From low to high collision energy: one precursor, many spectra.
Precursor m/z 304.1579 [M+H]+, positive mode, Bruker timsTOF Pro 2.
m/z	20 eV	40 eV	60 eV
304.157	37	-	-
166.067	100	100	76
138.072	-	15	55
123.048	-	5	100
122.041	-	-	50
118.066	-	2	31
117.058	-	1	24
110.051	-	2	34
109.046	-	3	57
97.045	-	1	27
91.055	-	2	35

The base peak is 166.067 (C9H9FNO+) when the collision energy is low and 123.048 (C7H6FN+) when it is high.
Elemental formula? C15H18FN5O. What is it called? N-(5-cyclopropyl-4-methyl-4H-1,2,4-triazol-3-yl)-4-(dimethylamino)-3-fluorobenzamide. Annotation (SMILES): CN(C)c1ccc(C(=O)Nc2nnc(C3CC3)n2C)cc1F.
